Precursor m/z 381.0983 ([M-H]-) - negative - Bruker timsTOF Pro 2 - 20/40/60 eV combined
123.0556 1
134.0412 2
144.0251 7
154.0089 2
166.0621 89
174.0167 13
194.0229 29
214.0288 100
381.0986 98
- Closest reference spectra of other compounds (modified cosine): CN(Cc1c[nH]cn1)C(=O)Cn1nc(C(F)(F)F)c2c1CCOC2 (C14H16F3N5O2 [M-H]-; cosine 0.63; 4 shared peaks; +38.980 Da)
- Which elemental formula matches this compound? C17H14F4N4O2
- Inferred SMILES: O=C(NC(c1c[nH]c2cccc(F)c12)C(F)(F)F)c1cn2c(n1)COCC2
